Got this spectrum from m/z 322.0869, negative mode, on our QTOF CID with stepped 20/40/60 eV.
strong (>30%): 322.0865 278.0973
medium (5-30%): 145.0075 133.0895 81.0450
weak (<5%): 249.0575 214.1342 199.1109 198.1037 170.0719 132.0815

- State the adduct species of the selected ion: [M-H]-
- Which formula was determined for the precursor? C14H16N3O4S-
- Exercise: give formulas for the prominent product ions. 278.0973 C13H16N3O2S-; 133.0895 C9H11N-; 81.0450 C4H5N2-
- m/z 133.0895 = C9H11N-
- State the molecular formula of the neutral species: C14H17N3O4S
- In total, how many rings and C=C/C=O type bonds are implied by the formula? 8
- SMILES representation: c1cn(C)nc1S(=O)(=O)Nc1ccc(CCC)cc1C(=O)O
